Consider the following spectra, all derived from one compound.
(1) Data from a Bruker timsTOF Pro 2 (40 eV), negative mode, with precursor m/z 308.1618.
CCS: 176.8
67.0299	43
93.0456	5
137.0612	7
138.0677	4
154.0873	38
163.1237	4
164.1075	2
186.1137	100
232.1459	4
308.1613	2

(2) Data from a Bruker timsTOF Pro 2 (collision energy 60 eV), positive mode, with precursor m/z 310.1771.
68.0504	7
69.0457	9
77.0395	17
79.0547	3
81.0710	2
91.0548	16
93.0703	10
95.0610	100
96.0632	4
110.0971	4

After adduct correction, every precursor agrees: 309.1691 from 308.1618 as [M-H]-; 309.1698 from 310.1771 as [M+H]+.
Formula	C15H23N3O4
Fragments	from the [M+H]+ precursor, 95.0610 C5H7N2+, 93.0703 C7H9+, 91.0548 C7H7+, 77.0395 C6H5+, 69.0457 C3H5N2+
Smiles	COC1CCCC(C(NC(=O)C(C)n2cccn2)C(=O)O)C1
Name	2-(3-methoxycyclohexyl)-2-[2-(1H-pyrazol-1-yl)propanamido]acetic acid
